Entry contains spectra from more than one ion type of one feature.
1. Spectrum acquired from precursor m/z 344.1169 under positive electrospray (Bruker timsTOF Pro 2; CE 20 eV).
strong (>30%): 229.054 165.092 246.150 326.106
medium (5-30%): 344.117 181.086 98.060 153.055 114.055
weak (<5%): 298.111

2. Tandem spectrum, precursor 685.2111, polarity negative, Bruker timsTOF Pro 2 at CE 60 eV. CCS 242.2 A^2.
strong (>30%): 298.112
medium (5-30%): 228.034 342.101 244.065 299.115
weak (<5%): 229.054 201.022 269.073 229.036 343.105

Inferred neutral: 343.1096 from 344.1169 as [M+H]+; 343.1092 from 685.2111 as [2M-H]-
Determine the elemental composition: C15H21NO6S. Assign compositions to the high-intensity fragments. from the [2M-H]- precursor, 342.101 C15H20NO6S-; 298.112 C14H20NO4S-; 244.065 C10H14NO4S-; 229.054 C10H13O4S-; 228.034 C9H10NO4S-. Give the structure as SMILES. CCOc1ccc(S(=O)(=O)N2CCC(C(=O)O)C2)cc1OCC.
